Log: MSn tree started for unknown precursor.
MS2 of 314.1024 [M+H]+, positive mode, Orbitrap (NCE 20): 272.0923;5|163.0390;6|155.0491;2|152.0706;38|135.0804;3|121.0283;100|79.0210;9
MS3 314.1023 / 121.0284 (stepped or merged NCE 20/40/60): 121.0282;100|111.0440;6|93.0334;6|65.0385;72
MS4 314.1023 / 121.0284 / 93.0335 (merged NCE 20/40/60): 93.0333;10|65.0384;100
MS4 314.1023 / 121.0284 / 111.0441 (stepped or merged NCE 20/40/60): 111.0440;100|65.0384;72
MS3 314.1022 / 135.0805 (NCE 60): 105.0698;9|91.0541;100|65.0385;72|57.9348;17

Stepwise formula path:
C17H16NO5+, minus C10H11NO3 gives C7H5O2+, minus CO gives C6H5O+
1. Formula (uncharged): C17H15NO5
2. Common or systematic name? Benorilate
3. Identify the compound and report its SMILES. CC(=O)Nc1ccc(OC(=O)c2ccccc2OC(C)=O)cc1
